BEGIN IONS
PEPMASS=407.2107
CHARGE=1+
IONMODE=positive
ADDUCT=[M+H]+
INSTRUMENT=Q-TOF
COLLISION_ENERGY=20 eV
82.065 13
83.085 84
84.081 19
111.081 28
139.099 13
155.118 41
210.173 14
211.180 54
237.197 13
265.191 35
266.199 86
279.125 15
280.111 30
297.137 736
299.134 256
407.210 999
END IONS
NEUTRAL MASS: 406.2023
CANDIDATE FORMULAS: C22H31ClN2O3 (+2.7 ppm), C16H29F2N6O2P (-5.8 ppm), C15H30N6O5S (+8.8 ppm); 95 CHNOPSFCl formulas within 10 ppm
FORMULA: C22H31ClN2O3
FRAGMENTS: 297.137 C15H22ClN2O2+; 266.199 C15H26N2O2+; 211.180 C12H23N2O+; 155.118 C8H15N2O+; 83.085 C6H11+
RDBE: 8
GROUPS: amide, benzene ring, piperidine, aryl chloride
SMILES: Cc1cc(Cl)ccc1OC(C)C(=O)N1CCC(NC(=O)C2CCCCC2)CC1
